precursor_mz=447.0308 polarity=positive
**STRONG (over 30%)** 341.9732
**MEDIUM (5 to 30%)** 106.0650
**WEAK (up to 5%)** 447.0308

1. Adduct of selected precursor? [M+H]+
2. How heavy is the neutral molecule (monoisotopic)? 446.0240
3. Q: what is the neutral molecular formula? C18H15IN4O2
4. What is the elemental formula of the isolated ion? C18H16IN4O2+
5. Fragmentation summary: 341.9732 C11H9IN3O2+, 106.0650 C7H8N+
6. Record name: (R)-7-iodo-8-methoxy-1-(1-(pyridin-2-yl)ethyl)-1H-imidazo[4,5-c]quinolin-2(3H)-one
7. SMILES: COc1cc2c(cc1I)ncc1[nH]c(=O)n(C(C)c3ccccn3)c12
8. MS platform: Orbitrap ID-X
9. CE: NCE 30%
